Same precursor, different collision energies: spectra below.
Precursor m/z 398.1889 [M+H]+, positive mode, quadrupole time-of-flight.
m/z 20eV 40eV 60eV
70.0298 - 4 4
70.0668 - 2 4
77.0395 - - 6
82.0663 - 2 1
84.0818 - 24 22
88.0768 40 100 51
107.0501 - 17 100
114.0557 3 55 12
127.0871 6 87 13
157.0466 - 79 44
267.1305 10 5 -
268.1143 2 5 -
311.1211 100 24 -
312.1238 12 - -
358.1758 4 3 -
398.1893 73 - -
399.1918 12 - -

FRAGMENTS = 311.1211 C15H17F2N2O3+; 157.0466 C8H7F2O+; 127.0871 C6H11N2O+; 114.0557 C5H8NO2+; 88.0768 C4H10NO+; 84.0818 C5H10N+
FORMULA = C19H25F2N3O4
SMILES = O=C(Cc1ccc(OC(F)F)cc1)N1CCC(NC(=O)N2CCOCC2)CC1
